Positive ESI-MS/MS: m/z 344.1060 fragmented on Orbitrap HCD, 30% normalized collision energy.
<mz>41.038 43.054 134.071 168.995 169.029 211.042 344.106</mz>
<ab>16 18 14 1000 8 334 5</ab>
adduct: [M+H]+
formula: C17H17N3O3S
smiles: CCCS(=O)(=O)c1ccccc1C(=O)Nc1nc2ccccc2[nH]1
name: N-(1H-1,3-benzodiazol-2-yl)-2-(propane-1-sulfonyl)benzamide
